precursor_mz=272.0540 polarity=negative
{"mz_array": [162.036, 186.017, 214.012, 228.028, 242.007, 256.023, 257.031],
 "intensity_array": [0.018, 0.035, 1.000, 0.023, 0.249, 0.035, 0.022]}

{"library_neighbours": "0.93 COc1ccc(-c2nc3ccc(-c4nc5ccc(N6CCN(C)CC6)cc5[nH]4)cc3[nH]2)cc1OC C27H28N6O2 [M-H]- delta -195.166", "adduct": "[M-H]-", "candidate_formulas": "C12H10F3NO3 (0.0 ppm), C9H15Cl2F2N3 (+0.6 ppm), C10H7N7O3 (+0.9 ppm), C7H11ClF3N5O (+3.1 ppm), C8H20NO3PS2 (-3.5 ppm); 19 CHNOPSFCl formulas within 5 ppm", "formula": "C12H10F3NO3", "fragments": "256.023 C11H5F3NO3-; 242.007 C10H3F3NO3-; 214.012 C9H3F3NO2-", "smiles": "c1c(C(F)(F)F)c2cc(OC)c(OC)cc2[nH]c1=O", "instrument": "Orbitrap ID-X", "collision_energy": "NCE 60"}
